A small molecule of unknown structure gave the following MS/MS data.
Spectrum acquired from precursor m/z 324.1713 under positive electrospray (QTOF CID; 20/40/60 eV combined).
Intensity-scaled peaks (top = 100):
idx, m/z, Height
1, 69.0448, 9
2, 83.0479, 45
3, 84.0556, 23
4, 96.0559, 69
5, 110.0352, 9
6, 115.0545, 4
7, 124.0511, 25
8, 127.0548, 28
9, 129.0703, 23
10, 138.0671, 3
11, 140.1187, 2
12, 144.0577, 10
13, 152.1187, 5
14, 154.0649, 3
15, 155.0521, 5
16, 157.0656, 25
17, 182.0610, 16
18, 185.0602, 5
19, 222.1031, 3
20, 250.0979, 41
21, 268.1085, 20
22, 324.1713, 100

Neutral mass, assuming [M+H]+: 324.1713 - 1.0073 = 323.1640 Da.
Accurate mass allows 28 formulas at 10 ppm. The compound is C19H21N3O2 (+2.0 ppm, 11 rings plus double bonds).
Identify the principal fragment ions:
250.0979 C15H12N3O+, loss of C4H10O
157.0656 C11H9O+, loss of C8H13N3O
127.0548 C10H7+, loss of C9H15N3O2
124.0511 C5H6N3O+, loss of C14H16O
96.0559 C4H6N3+, loss of C15H16O2
Possible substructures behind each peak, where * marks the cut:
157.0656 *COc1ccc2ccccc2c1
127.0548 *c1ccc2ccccc2c1
96.0559 *Cn1nccc1N*
This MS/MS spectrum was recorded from CC(C)Cn1nccc1NC(=O)COc1ccc2ccccc2c1, which has the formula C19H21N3O2.
